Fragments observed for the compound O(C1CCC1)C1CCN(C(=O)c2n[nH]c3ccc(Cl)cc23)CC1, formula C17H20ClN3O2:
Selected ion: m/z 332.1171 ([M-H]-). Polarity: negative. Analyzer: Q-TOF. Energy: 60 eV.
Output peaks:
151.007  100%, 260.060  79%, 206.013  66%, 149.989  59%, 232.028  13%, 177.994  13%, 115.030  11%, 121.993  11%, 189.023  6%, 148.991  3%, 204.033  2%, 176.002  2%
Collision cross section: 186.7
